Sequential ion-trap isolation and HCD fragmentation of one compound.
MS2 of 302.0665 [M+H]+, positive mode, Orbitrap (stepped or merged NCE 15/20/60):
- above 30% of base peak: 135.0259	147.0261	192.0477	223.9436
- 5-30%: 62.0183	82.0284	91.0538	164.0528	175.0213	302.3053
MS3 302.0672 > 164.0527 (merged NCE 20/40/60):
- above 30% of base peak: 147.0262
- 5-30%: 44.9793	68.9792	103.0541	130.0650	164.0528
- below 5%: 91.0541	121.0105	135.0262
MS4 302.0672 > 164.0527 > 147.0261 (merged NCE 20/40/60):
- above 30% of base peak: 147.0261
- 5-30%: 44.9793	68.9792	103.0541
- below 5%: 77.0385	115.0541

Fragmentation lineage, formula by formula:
C16H16NOS2+ -(C7H6OS)-> C9H10NS+ -(H3N)-> C9H7S+
Q: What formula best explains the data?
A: C16H15NOS2
Q: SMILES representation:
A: O=C1NCCC1(Sc1ccccc1)Sc1ccccc1
